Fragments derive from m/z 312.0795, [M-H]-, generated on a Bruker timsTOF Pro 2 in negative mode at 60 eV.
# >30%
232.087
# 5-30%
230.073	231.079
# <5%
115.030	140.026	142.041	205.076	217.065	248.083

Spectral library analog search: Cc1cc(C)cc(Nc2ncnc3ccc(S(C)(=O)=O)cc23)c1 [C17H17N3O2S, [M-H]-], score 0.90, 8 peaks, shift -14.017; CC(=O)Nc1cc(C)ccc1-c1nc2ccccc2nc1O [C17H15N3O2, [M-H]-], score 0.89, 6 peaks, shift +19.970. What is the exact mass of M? 313.0885. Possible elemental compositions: C10H13FN7O2P (+4.9 ppm), C16H15N3O2S (-5.5 ppm), C16H15ClF3N (+7.2 ppm), C10H17ClFN3O5 (+8.6 ppm); 54 CHNOPSFCl formulas within 10 ppm. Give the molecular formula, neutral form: C16H15N3O2S. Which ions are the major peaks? 232.087 C15H10N3-, 205.076 C14H9N2-, 142.041 C8H4N3-. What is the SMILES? Cc1cccc(Nc2ncnc3ccc(S(C)(=O)=O)cc23)c1.
